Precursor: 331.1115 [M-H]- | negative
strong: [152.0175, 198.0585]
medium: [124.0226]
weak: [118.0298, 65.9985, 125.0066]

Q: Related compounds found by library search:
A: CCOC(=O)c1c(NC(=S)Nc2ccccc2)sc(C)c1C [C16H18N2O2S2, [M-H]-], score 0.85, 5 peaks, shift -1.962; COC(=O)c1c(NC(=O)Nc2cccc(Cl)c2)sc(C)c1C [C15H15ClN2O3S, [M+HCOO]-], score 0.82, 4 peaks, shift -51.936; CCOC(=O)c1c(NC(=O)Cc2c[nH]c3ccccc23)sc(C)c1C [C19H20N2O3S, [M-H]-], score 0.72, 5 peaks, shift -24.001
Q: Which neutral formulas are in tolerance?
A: C10H14F6N6 (+1.1 ppm), C17H20N2O3S (-2.1 ppm), C8H22FN6O3PS (-2.4 ppm), C10H26ClN4O2PS (-4.5 ppm); 38 CHNOPSFCl formulas within 5 ppm
Q: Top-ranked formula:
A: C17H20N2O3S
Q: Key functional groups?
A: ester, urea, benzene ring, thiophene
Q: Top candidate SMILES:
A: C(=O)(Nc1ccccc1C)Nc1sc(C)c(C)c1C(=O)OCC
Q: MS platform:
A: Orbitrap ID-X, MSn scans merged into one pseudo-MS2
Q: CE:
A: NCE 15/20/40/60 merged
